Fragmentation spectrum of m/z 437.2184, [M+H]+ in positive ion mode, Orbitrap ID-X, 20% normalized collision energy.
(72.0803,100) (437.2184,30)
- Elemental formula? C24H28N4O4
- Assigned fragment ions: 72.0803 C4H10N+
- SMILES: COc1ccc2c(c1)CC(C(=O)Nc1ccc(-c3cn[nH]c3)cc1OCCN(C)C)CO2
- Common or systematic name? chroman 1
